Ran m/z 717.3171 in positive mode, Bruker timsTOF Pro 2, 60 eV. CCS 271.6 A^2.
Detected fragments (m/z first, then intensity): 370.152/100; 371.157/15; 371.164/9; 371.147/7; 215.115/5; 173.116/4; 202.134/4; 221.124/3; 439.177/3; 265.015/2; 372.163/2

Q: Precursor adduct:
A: [2M+Na]+
Q: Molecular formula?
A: C21H21N3O2
Q: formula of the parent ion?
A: C42H42N6NaO4+
Q: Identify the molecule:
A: 3-cyano-4-methyl-N-{[(2R,3S)-1-methyl-5-oxo-2-phenylpyrrolidin-3-yl]methyl}benzamide
Q: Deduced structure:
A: Cc1ccc(C(=O)NCC2CC(=O)N(C)C2c2ccccc2)cc1C#N
